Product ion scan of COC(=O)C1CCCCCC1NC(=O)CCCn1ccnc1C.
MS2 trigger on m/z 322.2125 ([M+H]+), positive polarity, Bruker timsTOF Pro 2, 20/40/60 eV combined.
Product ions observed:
m/z:240.1602, ab:100
m/z:95.0859, ab:75
m/z:322.2134, ab:39
m/z:86.0604, ab:18
m/z:112.0398, ab:13
m/z:123.0809, ab:11
m/z:155.1071, ab:9
m/z:67.0547, ab:6
m/z:208.1337, ab:5
m/z:70.0291, ab:3
m/z:93.0701, ab:3
m/z:69.9927, ab:3
CCS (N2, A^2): 176.3
